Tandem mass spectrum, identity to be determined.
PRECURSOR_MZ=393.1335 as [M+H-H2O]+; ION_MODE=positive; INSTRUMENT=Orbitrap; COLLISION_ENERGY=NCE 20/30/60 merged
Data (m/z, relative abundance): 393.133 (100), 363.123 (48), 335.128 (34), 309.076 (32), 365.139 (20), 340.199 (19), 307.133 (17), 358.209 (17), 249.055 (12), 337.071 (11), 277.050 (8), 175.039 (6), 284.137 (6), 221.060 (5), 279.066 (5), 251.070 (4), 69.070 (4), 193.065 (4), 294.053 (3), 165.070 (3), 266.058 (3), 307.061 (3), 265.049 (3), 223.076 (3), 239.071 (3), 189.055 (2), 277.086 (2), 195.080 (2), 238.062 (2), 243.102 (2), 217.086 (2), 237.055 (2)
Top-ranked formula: C23H22O7. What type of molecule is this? Phenylpropanoids and polyketides > Isoflavonoids > Rotenoids. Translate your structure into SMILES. COc1ccc2c(c1CC=C(C)C)OC1COc3cc4c(cc3C1(O)C2=O)OCO4. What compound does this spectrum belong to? Usararotenoid C. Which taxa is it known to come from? Millettia usaramensis.
